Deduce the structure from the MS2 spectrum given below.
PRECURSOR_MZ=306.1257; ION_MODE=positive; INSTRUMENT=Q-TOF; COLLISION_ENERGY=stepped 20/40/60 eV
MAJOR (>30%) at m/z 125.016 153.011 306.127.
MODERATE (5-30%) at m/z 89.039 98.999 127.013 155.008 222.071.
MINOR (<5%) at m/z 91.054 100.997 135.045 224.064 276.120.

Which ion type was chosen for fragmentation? [M+H-H2O]+. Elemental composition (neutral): C17H22ClNO3. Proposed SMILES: Cc1c(Cl)cccc1C(=O)N1CCCC1C1COCCC1O.
